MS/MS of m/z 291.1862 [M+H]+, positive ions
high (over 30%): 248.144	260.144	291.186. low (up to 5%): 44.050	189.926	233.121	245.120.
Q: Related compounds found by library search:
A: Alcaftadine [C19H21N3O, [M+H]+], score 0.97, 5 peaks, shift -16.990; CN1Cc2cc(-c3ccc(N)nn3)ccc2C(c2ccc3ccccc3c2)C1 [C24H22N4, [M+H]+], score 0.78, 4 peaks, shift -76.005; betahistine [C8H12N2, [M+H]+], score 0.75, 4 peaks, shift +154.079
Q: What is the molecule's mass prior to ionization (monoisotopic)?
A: 290.1783
Q: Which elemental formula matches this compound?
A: C20H22N2
Q: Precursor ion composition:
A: C20H23N2+
Q: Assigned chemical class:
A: Organoheterocyclic compounds > Benzocycloheptapyridines
Q: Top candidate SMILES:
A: CN1CCC(=C2c3ccccc3CCc3cccnc32)CC1
Q: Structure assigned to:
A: Azatadine
Q: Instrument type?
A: Orbitrap ID-X
Q: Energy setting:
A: NCE 20
